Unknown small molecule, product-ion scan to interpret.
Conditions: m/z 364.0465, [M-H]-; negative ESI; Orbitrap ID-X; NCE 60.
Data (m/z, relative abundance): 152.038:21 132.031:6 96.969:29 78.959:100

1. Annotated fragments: 152.038 C5H3FN5-; 132.031 C5H2N5-; 96.969 H2O4P-; 78.959 O3P-
2. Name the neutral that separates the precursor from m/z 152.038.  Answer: C5H9O7P
3. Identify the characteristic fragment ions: 96.969 = dihydrogen phosphate; 78.959 = metaphosphate
4. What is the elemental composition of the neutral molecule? C10H13FN5O7P
5. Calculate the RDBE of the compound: 7
6. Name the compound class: Purine nucleotides / Purine ribonucleotides
7. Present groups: alcohol; phosphate; imidazole; pyrimidine; aryl fluoride
8. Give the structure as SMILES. Nc1nc(F)nc2c1ncn2C1OC(COP(=O)(O)O)C(O)C1O
9. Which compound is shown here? fludarabine phosphate
